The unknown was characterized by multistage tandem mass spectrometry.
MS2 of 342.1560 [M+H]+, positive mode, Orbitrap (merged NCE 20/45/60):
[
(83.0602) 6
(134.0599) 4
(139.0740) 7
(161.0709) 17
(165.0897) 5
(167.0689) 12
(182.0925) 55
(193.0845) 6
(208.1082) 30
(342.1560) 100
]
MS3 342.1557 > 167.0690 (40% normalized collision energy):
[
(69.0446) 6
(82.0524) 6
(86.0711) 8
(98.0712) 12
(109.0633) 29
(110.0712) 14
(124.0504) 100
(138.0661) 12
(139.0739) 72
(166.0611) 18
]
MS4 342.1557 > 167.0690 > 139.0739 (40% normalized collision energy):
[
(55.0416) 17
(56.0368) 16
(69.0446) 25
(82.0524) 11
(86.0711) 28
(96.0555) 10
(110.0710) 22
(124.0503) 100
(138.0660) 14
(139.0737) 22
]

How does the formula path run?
C17H20N5O3+ -(C10H11N2O)-> C7H9N3O2+ -(CO)-> C6H9N3O+
From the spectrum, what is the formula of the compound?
C17H19N5O3
Annotated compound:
2-[4-(4,6-dimethoxypyrimidin-2-yl)piperazin-1-yl]-1,3-benzoxazole
What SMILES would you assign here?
COc1cc(OC)nc(N2CCN(c3nc4ccccc4o3)CC2)n1
